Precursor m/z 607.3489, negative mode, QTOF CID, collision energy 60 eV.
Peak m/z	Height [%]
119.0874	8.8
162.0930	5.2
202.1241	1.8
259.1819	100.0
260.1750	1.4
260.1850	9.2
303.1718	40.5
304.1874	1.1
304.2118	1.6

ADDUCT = [2M-H]-
FORMULA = C17H24N2O3
FRAGMENTS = 303.1718 C17H23N2O3-, 259.1819 C16H23N2O-, 162.0930 C10H12NO-, 119.0874 C9H11-
RDBE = 7
SMILES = CC(C)c1ccc(C(=O)N2CCCN(CC(=O)O)CC2)cc1
